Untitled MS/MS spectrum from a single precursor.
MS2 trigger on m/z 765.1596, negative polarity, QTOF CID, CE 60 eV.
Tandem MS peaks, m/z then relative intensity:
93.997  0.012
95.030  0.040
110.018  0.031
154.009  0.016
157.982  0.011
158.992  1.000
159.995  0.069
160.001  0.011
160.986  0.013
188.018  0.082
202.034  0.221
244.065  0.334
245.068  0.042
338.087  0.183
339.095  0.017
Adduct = [2M-H]-
Formula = C17H18FNO6S
Smiles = O=C(O)c1cc(S(=O)(=O)N(C)Cc2cccc(OC)c2OC)ccc1F
